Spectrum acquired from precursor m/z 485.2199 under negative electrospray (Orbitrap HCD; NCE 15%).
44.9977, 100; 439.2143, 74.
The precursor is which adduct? [M+HCOO]-
Determine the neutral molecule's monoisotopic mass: 440.2224
MolecularFormula: C24H29FN4O3
SMILES: COc1ccc(NC(=O)N2CCCN(C3CCN(Cc4ccc(F)cc4)C3=O)CC2)cc1
Compound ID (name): 4-{1-[(4-FLUOROPHENYL)METHYL]-2-OXOPYRROLIDIN-3-YL}-N-(4-METHOXYPHENYL)-1,4-DIAZEPANE-1-CARBOXAMIDE
